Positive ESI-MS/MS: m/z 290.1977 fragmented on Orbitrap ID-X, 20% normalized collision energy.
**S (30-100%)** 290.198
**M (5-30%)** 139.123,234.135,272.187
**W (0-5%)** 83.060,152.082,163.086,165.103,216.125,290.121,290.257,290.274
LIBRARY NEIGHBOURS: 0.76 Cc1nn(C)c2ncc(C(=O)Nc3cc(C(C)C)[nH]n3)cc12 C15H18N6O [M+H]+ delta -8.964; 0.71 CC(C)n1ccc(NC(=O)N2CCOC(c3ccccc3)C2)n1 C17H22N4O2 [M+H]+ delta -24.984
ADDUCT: [M+H]+
CANDIDATE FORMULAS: C15H23N5O (+0.6 ppm), C15H31NS2 (+2.2 ppm), C12H24FN5O2 (-3.4 ppm)
FORMULA: C15H23N5O
PRECURSOR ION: C15H24N5O+
NEUTRAL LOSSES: H2O (water) to 272.187; C4H8 (butene) to 234.135
SMILES: CCc1[nH]nc(NC(=O)c2cc(C(C)(C)C)nn2C)c1C
